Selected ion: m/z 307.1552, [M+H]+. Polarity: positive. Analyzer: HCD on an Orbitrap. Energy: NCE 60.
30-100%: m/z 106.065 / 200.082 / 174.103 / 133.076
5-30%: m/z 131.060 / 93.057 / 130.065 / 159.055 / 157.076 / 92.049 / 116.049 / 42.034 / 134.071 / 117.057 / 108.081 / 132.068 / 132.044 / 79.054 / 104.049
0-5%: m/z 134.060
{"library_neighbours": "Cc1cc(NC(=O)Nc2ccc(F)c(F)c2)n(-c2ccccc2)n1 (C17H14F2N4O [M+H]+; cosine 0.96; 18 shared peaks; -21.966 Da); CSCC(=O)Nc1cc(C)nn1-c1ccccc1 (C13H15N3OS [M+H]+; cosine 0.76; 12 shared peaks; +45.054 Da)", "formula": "C18H18N4O", "fragments": "200.082 C11H10N3O+, 174.103 C10H12N3+, 133.076 C8H9N2+, 131.060 C8H7N2+, 106.065 C7H8N+", "smiles": "Cc1ccc(NC(=O)Nc2cc(C)nn2-c2ccccc2)cc1"}
